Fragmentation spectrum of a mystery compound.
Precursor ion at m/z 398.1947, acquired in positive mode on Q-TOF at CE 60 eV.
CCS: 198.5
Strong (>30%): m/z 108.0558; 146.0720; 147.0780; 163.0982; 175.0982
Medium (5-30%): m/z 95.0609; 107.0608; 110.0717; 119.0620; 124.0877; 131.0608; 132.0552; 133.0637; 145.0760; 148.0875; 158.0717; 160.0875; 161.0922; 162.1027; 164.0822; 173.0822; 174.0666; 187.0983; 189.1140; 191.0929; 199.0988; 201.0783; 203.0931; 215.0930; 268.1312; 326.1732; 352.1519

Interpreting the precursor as [M+H]+ gives M = 398.1947 - 1.0073, i.e. 397.1874 Da.
Mass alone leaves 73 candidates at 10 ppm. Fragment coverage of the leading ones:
C16H24FN7O4 +0.1 ppm, 99%
C17H28N5O4P -1.2 ppm, 100%
C18H28ClN5O3 -1.6 ppm, 92%
C19H23N7O3 +3.0 ppm, 100%
C17H25F2N7S +3.5 ppm, 89%
Tie-break: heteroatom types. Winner C19H23N7O3 (+3.0 ppm, RDBE 12); runner-up C17H28N5O4P needs more element kinds.
Assign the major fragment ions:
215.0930 C11H11N4O+, loss of C8H13N3O2
201.0783 C10H9N4O+, loss of C9H15N3O2
189.1140 C10H13N4+, loss of C9H11N3O3
175.0982 C9H11N4+, loss of C10H13N3O3
163.0982 C8H11N4+, loss of C11H13N3O3
146.0720 C8H8N3+, loss of C11H16N4O3
108.0558 C5H6N3+, loss of C14H18N4O3
Product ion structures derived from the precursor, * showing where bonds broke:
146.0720 *c1cnc2c(c(C)nn2C)c1*
108.0558 *CN(*)c1cnn(C)c1
Formula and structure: C19H23N7O3; CCOC(=O)c1cnc2c(c(C)nn2C)c1N1CCN(c2cnn(C)c2)C(=O)C1
